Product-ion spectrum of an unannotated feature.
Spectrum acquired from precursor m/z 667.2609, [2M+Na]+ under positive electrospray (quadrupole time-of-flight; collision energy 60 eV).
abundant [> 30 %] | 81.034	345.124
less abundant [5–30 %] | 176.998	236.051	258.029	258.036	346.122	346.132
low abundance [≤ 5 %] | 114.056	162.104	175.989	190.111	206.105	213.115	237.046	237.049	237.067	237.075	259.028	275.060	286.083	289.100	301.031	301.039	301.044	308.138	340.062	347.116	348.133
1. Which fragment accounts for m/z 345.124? C16H22N2NaO3S+
2. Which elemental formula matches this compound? C16H22N2O3S
3. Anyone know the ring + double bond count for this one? 7
4. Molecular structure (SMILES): CCN1CCN(C(=O)CC2CCS(=O)(=O)C2)c2ccccc21
